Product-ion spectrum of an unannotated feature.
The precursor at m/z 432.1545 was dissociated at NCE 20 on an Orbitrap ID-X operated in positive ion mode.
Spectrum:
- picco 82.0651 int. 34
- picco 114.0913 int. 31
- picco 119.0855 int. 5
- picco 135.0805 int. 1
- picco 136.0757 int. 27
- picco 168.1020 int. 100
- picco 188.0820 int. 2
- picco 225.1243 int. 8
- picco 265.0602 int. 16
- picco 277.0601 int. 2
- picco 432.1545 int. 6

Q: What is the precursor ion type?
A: [M+H]+
Q: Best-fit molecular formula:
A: C19H22ClN7O3
Q: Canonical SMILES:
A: C=CC(=O)N1CC(COc2nc(Nc3cnn(C)c3)nc3[nH]cc(Cl)c23)C(OC)C1
